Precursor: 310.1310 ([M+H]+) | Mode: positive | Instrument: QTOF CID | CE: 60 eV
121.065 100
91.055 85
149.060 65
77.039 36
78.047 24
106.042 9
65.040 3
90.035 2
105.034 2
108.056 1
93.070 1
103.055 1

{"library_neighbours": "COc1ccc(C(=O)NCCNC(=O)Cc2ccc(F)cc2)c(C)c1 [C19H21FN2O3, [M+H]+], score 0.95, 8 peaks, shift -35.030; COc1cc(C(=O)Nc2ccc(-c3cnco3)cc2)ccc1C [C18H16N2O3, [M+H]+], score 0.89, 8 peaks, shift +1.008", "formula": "C16H15N5O2", "fragments": "149.060 C9H9O2+, 121.065 C8H9O+, 91.055 C7H7+, 78.047 C6H6+, 77.039 C6H5+", "diagnostic_ions": "77.039 = phenyl", "rdbe": "12", "smiles": "COc1ccc(C(=O)Nc2cccc(-c3nnn[nH]3)c2)c(C)c1", "name": "4-methoxy-2-methyl-N-[3-(1H-1,2,3,4-tetrazol-5-yl)phenyl]benzamide"}
